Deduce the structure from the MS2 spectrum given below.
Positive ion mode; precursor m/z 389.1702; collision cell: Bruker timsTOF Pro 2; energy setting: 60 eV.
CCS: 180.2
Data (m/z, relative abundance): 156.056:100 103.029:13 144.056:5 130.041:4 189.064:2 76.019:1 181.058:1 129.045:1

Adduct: [M+H]+
Formula: C19H19F3N6
Smiles: N(C)(Cc1cnc2ccc(C#N)cn12)CC1CCc2nc(C(F)(F)F)cn2C1
